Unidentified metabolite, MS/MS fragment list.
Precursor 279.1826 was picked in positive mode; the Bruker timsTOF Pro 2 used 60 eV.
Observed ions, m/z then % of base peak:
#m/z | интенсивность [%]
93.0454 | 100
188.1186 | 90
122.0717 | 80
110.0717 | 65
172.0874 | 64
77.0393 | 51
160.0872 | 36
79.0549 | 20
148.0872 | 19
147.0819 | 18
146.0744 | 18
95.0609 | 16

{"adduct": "[M+H]+", "neutral_mass": "278.1743", "formula": "C14H22N4O2", "rdbe": "6", "smiles": "N1(c2ncc(C)cn2)CCCC(O)(CC(=O)N(C)C)C1"}
